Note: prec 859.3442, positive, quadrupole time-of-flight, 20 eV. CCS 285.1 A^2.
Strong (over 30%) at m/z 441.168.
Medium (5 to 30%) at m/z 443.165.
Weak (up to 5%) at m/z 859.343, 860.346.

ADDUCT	[2M+Na]+
NEUTRAL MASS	418.1772
FORMULA	C21H27ClN4O3
